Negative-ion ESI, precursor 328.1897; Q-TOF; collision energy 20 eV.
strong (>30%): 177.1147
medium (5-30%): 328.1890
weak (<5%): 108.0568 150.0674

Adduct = [M-H]-
Neutral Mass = 329.1964
Candidate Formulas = C16H23N7O (+1.7 ppm), C13H24FN7O2 (-1.7 ppm), C15H28ClN5O (-3.8 ppm), C18H29F2NS (-5.8 ppm), C18H32ClNS (+7.8 ppm); 24 CHNOPSFCl formulas within 10 ppm
Formula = C16H23N7O
Precursor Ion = C16H22N7O-
Fragments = 177.1147 C9H13N4-, 108.0568 C5H6N3-
Smiles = Cc1nccc(N2CCN(C(=O)Nc3cnn(C(C)C)c3)CC2)n1
